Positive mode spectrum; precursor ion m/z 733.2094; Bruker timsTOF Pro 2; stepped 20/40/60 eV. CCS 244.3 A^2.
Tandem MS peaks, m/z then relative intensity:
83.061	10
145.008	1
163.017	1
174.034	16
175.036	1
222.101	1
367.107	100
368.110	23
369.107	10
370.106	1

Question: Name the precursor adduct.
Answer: [2M+H]+
Question: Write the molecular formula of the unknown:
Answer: C15H18N4O5S
Question: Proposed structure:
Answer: n1cn(C)cc1S(=O)(=O)NCC(=O)Nc1ccc2c(c1)OCCCO2
